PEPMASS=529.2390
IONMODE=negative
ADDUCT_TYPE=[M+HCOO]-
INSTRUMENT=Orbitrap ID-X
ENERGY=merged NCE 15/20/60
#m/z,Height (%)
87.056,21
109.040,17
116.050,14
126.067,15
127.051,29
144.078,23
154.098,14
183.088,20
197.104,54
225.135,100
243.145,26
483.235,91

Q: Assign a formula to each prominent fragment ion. 483.235 C24H31N6O5-; 116.050 C8H6N-. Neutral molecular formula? C24H32N6O5. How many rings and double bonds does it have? 12. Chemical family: Organic acids and derivatives > Carboxylic acids and derivatives > Amino acids, peptides, and analogues. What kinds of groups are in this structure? lactam; benzene ring; indole. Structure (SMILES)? N1C(=O)C(Cc2c[nH]c3ccccc23)NC(=O)C(C)NC(=O)CNC(=O)C(C(C)C)NC(=O)C1C.
